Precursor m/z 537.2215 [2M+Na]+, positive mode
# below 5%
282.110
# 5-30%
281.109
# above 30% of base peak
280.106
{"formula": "C14H15N3O2", "fragments": "280.106 C14H15N3NaO2+", "rdbe": "9", "instrument": "Bruker timsTOF Pro 2", "collision_energy": "20/40 eV combined", "ccs": "236.6"}
